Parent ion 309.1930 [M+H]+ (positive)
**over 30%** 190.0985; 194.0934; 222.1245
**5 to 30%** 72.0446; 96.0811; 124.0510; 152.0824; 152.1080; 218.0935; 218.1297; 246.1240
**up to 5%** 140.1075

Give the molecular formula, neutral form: C15H24N4O3. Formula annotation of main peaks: 222.1245 C11H16N3O2+; 194.0934 C9H12N3O2+; 190.0985 C10H12N3O+. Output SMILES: CCOc1cc(N2CCCC(O)(CC(=O)N(C)C)C2)ncn1. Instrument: Bruker timsTOF Pro 2. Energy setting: 40 eV. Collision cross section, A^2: 169.7.
